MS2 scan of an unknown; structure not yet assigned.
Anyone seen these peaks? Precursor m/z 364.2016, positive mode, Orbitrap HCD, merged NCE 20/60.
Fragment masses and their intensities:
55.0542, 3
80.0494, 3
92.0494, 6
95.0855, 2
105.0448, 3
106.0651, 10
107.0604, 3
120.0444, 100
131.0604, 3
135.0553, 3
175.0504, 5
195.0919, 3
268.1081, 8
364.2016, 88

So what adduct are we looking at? [M+H]+
exact_mass_neutral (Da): 363.1947
Looking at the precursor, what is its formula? C22H26N3O2+
Fragment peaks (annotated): 268.1081 C15H14N3O2+, 120.0444 C7H6NO+, 106.0651 C7H8N+
Which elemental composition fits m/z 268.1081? C15H14N3O2+
Precursor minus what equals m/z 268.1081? C7H12
Neutral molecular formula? C22H25N3O2
How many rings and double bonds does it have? 12
Substructures: lactam; benzene ring; pyridine; piperazine
Compound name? 4-(CYCLOHEXYLMETHYL)-1-PHENYL-3-(PYRIDIN-3-YL)PIPERAZINE-2,5-DIONE
Canonical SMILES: O=C1C(c2cccnc2)N(CC2CCCCC2)C(=O)CN1c1ccccc1
